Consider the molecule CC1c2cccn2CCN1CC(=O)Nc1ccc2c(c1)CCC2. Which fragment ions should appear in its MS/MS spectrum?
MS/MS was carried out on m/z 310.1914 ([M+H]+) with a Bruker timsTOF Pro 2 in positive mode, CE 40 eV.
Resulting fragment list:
80.0499 3
91.0546 3
93.0703 3
94.0654 7
96.0812 4
106.0654 13
108.0803 6
117.0576 9
118.0655 7
119.0627 4
120.0803 44
122.0966 11
132.0810 28
144.0812 3
146.0965 15
149.1076 100
172.0759 14
